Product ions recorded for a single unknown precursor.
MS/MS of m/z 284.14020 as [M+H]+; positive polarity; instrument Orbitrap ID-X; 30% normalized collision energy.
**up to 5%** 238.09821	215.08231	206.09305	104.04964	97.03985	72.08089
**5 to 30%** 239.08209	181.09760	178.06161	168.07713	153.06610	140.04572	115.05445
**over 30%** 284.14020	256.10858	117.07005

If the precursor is [M+H]+, then M = 284.14020 - 1.0073 = 283.1329 Da.
There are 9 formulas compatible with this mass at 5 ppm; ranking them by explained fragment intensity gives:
C16H17N3O2 +3.0 ppm, 100%
C13H18FN3O3 -1.0 ppm, 73%
C7H19FN7O2P +2.6 ppm, 72%
Result: C16H17N3O2 explains the most MS/MS signal at +3.0 ppm, RDBE 10.
Reading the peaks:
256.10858 C14H14N3O2+, loss of ethylene (C2H4)
178.06161 C8H8N3O2+, loss of C8H10
168.07713 C7H10N3O2+, loss of C9H8
153.06610 C7H9N2O2+, loss of C9H9N
140.04572 C5H6N3O2+, loss of C11H12
117.07005 C9H9+, loss of C7H9N3O2
115.05445 C9H7+, loss of C7H11N3O2
Our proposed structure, O(CC)C(=O)c1cnc(NC2(c3ccccc3)CC2)nc1, matches the formula C16H17N3O2.
